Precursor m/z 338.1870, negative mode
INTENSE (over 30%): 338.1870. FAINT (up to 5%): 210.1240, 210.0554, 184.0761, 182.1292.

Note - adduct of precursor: [M-H]-. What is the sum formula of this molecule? C20H25N3O2. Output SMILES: CN1CCC(CNC(=O)CNC(=O)c2ccc3ccccc3c2)CC1. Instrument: Orbitrap ID-X. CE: NCE 20.
